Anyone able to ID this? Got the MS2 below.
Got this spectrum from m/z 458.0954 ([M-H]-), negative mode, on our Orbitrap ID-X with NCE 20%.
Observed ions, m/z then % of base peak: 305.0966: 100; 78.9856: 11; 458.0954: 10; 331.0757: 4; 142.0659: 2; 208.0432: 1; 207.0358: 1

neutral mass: 459.1020
formula: C22H22ClN3O4S
rdbe: 13
groups: amide, sulfone, benzene ring, indole, pyrrolidine, aryl chloride
smiles: O=C(CS(=O)(=O)c1cn(CC(=O)N2CCCC2)c2ccccc12)Nc1cccc(Cl)c1
